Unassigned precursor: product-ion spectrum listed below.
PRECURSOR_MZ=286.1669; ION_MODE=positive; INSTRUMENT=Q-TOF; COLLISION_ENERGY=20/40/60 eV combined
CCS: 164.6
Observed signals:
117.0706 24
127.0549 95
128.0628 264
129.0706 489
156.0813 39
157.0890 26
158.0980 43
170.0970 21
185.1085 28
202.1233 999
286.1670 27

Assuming [M+H]+, what neutral mass results? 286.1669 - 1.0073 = 285.1596 Da.
Filtering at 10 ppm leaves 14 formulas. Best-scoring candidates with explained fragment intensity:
C7H21ClFN9 +1.3 ppm, 1%
C12H20FN5O2 -1.7 ppm, 67%
C15H19N5O +2.3 ppm, 100%
C13H24N3O2P -3.5 ppm, 15%
C10H19F4N5 +6.9 ppm, 51%
Fragment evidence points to C15H19N5O; deviation +2.3 ppm, 9 rings plus double bonds.
Product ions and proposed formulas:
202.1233 C13H16NO+, loss of C2H4N4
158.0980 C11H12N+, loss of C4H8N4O
156.0813 C11H10N+, loss of C4H10N4O
129.0706 C10H9+, loss of C5H11N5O
128.0628 C10H8+, loss of C5H12N5O
127.0549 C10H7+, loss of C5H13N5O
Which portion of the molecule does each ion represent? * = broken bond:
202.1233 *CN1CCOC2(CCc3ccccc32)C1
129.0706 *CC1(*)CCc2ccccc21
128.0628 *CC1(*)CCc2ccccc21
127.0549 *CC1(*)CCc2ccccc21
Structure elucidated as Cn1nnnc1CN1CCOC2(CCc3ccccc32)C1; its formula is C15H19N5O.
